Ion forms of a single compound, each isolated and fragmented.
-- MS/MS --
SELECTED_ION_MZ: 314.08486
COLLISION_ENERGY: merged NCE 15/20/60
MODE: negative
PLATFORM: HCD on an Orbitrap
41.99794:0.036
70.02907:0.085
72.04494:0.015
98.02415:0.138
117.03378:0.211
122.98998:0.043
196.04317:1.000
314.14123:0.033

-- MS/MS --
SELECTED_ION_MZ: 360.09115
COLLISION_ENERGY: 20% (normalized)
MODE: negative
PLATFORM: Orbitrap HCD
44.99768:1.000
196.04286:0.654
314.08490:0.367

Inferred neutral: 315.0921 from 314.08486 as [M-H]-, 315.0929 from 360.09115 as [M+HCOO]-
Q: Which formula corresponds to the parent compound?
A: C17H17NO3S
Q: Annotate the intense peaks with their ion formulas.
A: from the [M+HCOO]- precursor, 314.08490 C17H16NO3S-; 196.04286 C9H10NO2S-
Q: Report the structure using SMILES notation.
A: CC(O)(CNC(=O)Cc1ccsc1)c1cc2ccccc2o1
